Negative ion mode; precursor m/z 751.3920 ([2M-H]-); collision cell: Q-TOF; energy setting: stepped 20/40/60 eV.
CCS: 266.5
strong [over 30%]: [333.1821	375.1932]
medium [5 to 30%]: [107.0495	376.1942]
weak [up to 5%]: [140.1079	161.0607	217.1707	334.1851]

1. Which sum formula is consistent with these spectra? C20H28N2O5
2. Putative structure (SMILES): CC(=O)N(CC(=O)O)C1CCCN(C(=O)C(C)Oc2cccc(C)c2)CC1
3. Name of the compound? 2-(N-{1-[2-(3-methylphenoxy)propanoyl]azepan-4-yl}acetamido)acetic acid
